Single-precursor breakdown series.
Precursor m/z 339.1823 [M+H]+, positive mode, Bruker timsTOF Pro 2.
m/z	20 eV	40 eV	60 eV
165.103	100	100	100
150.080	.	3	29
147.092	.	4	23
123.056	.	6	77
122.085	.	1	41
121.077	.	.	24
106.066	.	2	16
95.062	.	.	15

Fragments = 165.103 C9H13N2O+, 150.080 C8H10N2O+, 147.092 C9H11N2+, 123.056 C6H7N2O+, 122.085 C7H10N2+, 121.077 C7H9N2+, 106.066 C7H8N+
Formula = C19H22N4O2
Smiles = Cn1cc(C(=O)NCc2ncc(-c3ccccc3)o2)c(C(C)(C)C)n1
